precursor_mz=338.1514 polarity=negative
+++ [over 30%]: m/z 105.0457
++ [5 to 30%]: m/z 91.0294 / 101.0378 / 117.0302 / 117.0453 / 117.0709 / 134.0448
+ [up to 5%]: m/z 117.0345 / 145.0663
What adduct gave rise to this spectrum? [M-H]-
Candidate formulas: C19H21N3O3 (+1.1 ppm), C11H22F5N3O3 (+1.6 ppm), C15H25F3NO2P (+3.5 ppm), C17H20F3N3O (+8.3 ppm); 45 CHNOPSFCl formulas within 10 ppm
Give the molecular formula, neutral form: C19H21N3O3
From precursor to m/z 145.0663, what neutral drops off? C9H11N3O2
Compound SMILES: CCc1c(C(=O)N2CC(OC)CC2c2ncc[nH]2)oc2ccccc12
Identify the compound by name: 2-[(4R)-1-(3-ethyl-1-benzofuran-2-carbonyl)-4-methoxypyrrolidin-2-yl]-1H-imidazole
Which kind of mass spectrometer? Bruker timsTOF Pro 2
Collision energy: 60 eV
CCS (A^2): 181.1
